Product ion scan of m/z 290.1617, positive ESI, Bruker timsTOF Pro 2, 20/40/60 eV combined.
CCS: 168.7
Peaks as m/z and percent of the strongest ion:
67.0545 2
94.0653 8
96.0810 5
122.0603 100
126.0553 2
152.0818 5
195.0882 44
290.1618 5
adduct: [M+H]+
formula: C14H19N5O2
smiles: Cc1ccc(C(=O)NCC2CCOC2c2ncn[nH]2)n1C
